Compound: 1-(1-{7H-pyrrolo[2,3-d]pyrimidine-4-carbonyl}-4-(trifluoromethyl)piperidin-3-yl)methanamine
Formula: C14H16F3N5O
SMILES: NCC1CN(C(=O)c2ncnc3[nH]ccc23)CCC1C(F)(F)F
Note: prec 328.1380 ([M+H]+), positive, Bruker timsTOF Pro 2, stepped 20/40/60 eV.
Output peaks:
MAJOR	118.040 [C6H4N3+]; 328.138 [C14H17F3N5O+]
MODERATE	120.056 [C6H6N3+]; 148.051 [C7H6N3O+]; 164.068 [C7H9F3N+]; 166.085 [C7H11F3N+]; 310.128 [C14H15F3N5+]; 311.116
MINOR	91.030; 97.045; 146.035 [C7H4N3O+]; 147.067; 159.068; 163.062 [C7H7N4O+]; 175.062 [C8H7N4O+]
CCS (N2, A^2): 172.2
